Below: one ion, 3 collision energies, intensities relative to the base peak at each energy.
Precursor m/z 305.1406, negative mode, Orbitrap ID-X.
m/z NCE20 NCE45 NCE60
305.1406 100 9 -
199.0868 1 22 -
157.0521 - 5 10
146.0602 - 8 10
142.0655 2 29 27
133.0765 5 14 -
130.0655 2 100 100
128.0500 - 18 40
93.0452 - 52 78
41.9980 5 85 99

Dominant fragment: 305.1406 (C18H17N4O-) at low energy, 130.0655 (C9H8N-) at high energy.
Q: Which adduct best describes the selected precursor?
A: [M-H]-
Q: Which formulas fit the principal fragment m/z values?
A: 199.0868 C12H11N2O-; 142.0655 C10H8N-; 133.0765 C8H9N2-; 130.0655 C9H8N-; 128.0500 C9H6N-; 93.0452 C5H5N2-; 41.9980 CNO-
Q: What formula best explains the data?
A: C18H18N4O
Q: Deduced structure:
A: O=C(Cc1c[nH]c2ccccc12)NC1CN(c2ccccn2)C1
